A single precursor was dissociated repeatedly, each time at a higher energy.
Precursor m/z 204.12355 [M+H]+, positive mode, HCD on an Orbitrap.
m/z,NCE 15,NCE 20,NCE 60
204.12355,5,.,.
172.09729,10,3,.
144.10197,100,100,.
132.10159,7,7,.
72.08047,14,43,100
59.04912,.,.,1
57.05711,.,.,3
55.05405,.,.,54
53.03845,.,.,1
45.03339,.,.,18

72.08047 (C4H10N+) becomes the base peak at high energy, while 144.10197 (C7H14NO2+) holds that role at low energy.
1. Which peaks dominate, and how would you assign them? 144.10197 C7H14NO2+; 72.08047 C4H10N+; 55.05405 C4H7+; 45.03339 C2H5O+
2. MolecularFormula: C9H17NO4
3. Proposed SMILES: C(=O)(NC(C(=O)OC)C(C)C)C(C)O
